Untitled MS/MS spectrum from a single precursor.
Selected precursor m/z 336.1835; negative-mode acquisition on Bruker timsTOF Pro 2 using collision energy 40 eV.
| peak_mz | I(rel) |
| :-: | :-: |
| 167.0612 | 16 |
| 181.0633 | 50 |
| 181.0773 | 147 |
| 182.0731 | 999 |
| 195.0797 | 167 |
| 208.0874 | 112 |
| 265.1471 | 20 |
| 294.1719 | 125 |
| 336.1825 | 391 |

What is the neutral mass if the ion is [M-H]-? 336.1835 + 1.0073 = 337.1908 Da.
Formula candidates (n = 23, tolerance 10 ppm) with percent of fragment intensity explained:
C19H23N5O +1.5 ppm, 100%
C16H24FN5O2 -1.9 ppm, 70%
C11H27N7O3S +3.5 ppm, 35%
C12H28N5O4P +8.6 ppm, 28%
C19H28FNOS +9.5 ppm, 69%
The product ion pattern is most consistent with C19H23N5O (mass error +1.5 ppm, RDBE 11).
The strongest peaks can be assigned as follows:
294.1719 C17H20N5-, loss of ketene (C2H2O)
208.0874 C13H10N3-, loss of C6H12N2O
182.0731 C11H8N3-, loss of C8H14N2O
181.0773 C12H9N2-, loss of C7H13N3O
Output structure CC(=O)N1CCN(CCNc2c(C#N)cnc3c(C)cccc23)CC1, formula C19H23N5O.
